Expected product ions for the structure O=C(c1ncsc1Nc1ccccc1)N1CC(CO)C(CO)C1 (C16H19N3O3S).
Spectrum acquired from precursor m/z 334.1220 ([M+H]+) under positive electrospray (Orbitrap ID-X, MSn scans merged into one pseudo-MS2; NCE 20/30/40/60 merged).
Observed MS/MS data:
{42.0339, 69}; {44.0495, 37}; {68.0494, 48}; {69.0698, 42}; {80.0494, 46}; {81.0572, 48}; {96.0807, 147}; {114.0338, 342}; {120.0443, 83}; {132.1018, 862}; {141.0447, 61}; {142.0287, 44}; {169.0397, 163}; {187.0502, 213}; {203.0274, 999}; {334.1219, 199}
